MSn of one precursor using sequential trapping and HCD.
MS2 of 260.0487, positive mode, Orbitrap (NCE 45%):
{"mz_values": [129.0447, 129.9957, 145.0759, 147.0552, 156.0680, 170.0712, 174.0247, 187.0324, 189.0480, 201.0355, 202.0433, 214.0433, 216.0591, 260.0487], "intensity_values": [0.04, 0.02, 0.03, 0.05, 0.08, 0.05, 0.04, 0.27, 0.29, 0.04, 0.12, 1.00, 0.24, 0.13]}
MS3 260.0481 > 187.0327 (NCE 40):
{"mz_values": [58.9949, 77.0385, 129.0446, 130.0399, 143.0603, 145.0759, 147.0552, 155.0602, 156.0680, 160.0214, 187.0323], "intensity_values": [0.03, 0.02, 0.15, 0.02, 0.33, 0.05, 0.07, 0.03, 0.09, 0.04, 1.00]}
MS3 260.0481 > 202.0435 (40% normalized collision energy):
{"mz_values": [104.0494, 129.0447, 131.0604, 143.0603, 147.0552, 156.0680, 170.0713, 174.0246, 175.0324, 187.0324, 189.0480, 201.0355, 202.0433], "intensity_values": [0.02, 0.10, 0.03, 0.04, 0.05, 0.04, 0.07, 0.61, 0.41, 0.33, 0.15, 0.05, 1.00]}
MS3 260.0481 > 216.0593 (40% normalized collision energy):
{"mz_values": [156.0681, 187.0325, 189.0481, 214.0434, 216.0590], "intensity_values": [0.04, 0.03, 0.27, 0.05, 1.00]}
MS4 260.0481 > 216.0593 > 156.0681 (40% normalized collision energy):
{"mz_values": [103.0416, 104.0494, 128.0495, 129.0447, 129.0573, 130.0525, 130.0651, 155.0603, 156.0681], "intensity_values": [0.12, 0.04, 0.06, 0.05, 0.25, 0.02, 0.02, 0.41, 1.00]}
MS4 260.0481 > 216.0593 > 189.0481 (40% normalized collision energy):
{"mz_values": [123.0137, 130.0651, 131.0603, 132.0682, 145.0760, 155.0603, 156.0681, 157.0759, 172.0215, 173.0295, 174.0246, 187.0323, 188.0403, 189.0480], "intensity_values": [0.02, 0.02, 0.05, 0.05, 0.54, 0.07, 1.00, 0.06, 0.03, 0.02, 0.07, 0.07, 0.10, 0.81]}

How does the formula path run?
C12H10N3O2S+ -(C2H2O2)-> C10H8N3S+
C12H10N3O2S+ -(CO2)-> C11H10N3S+ -(CHN)-> C10H9N2S+
adduct: [M+H]+
formula: C12H9N3O2S
smiles: O=C([O-])C[n+]1c(-c2cscn2)[nH]c2ccccc21
